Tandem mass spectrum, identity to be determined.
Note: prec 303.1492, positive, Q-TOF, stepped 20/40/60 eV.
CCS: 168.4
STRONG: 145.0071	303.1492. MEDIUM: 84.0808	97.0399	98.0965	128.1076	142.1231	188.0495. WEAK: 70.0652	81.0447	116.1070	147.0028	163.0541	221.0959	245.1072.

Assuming [M+H]+, what neutral mass results? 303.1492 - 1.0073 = 302.1419 Da.
Candidate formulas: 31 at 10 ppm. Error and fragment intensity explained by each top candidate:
C12H19F5N2O +0.6 ppm, 88%
C12H22N4O3S +2.2 ppm, 98%
C10H24FN2O5P +4.1 ppm, 86%
Going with C12H22N4O3S here - most fragments fit it, +2.2 ppm off, RDBE 4.
Fragment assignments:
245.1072 C9H17N4O2S+, loss of C3H6O
221.0959 C8H17N2O3S+, loss of C4H6N2
188.0495 C6H10N3O2S+, loss of C6H13NO
145.0071 C4H5N2O2S+, loss of C8H18N2O
142.1231 C8H16NO+, loss of C4H7N3O2S
128.1076 C7H14NO+, loss of C5H9N3O2S
98.0965 C6H12N+, loss of C6H11N3O3S
84.0808 C5H10N+, loss of C7H13N3O3S
70.0652 C4H8N+, loss of C8H15N3O3S
Rough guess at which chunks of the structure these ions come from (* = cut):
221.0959 *S(=O)(=O)NCCN1CC(C)OC(C)C1
188.0495 *CCNS(=O)(=O)c1cnn(C)c1
145.0071 *S(=O)(=O)c1cnn(C)c1
142.1231 *CCN1CC(C)OC(C)C1
Assigned: N-[2-(2,6-dimethylmorpholin-4-yl)ethyl]-1-methyl-1H-pyrazole-4-sulfonamide / C12H22N4O3S / CC1CN(CCNS(=O)(=O)c2cnn(C)c2)CC(C)O1
